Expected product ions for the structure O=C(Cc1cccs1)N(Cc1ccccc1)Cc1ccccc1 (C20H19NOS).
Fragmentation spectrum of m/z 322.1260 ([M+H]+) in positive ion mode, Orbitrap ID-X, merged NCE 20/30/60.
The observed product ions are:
Large [>30%]: m/z 91.0539 [C7H7+]	322.1261 [C20H20NOS+]
Medium [5-30%]: m/z 106.0649 [C7H8N+]	107.0489	181.1011 [C14H13+]
Small [<5%]: m/z 120.0805 [C8H10N+]	166.0774	217.0530
